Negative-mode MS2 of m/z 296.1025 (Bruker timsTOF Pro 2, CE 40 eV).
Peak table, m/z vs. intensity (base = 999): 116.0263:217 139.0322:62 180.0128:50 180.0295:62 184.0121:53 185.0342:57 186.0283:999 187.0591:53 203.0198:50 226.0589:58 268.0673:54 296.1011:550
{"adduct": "[M-H]-", "formula": "C14H14F3N3O", "smiles": "N#Cc1ccc(C(F)(F)F)nc1NC1CCOC1C1CC1"}
